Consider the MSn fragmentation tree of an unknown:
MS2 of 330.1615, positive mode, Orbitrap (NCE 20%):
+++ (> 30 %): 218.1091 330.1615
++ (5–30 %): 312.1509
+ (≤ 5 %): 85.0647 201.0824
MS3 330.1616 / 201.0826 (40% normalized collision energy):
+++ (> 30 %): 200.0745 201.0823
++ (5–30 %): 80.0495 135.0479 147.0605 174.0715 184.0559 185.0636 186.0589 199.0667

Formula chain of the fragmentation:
C18H21FN3O2+, minus C6H11NO2 gives C12H10FN2+
Adduct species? [M+H]+
What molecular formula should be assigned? C18H20FN3O2
Resolved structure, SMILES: O=C(Nc1nn(-c2ccc(F)cc2)c2c1CCC2)C1CCOCC1
